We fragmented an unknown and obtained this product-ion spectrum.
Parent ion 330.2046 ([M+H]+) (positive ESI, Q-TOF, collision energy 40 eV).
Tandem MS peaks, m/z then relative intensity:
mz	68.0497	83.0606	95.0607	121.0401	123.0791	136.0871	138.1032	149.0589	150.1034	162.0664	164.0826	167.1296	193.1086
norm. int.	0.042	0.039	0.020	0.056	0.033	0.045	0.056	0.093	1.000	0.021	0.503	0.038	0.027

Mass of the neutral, [M+H]+ basis: 330.2046 - 1.0073 = 329.1973 Da
The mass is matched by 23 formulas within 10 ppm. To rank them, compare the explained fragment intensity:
C16H23N7O +2.8 ppm, 100%
C13H24FN7O2 -0.7 ppm, 99%
C14H28N5O2P -2.2 ppm, 99%
Formula C16H23N7O matches the most product ion signal (+2.8 ppm, 9 rings plus double bonds).
The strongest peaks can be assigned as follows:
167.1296 C8H15N4+, loss of C8H9N3O
164.0826 C8H10N3O+, loss of C8H14N4
150.1034 C8H12N3+, loss of C8H12N4O
138.1032 C7H12N3+, loss of C9H12N4O
136.0871 C7H10N3+, loss of C9H14N4O
121.0401 C6H5N2O+, loss of C10H19N5
83.0606 C4H7N2+, loss of C12H17N5O
68.0497 C4H6N+, loss of C12H18N6O
The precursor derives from 1-[6-(dimethylamino)pyridin-3-yl]-3-{2-ethyl-5H,6H,7H,8H-[1,2,4]triazolo[1,5-a]pyridin-8-yl}urea (C16H23N7O), SMILES CCc1nc2n(n1)CCCC2NC(=O)Nc1ccc(N(C)C)nc1.
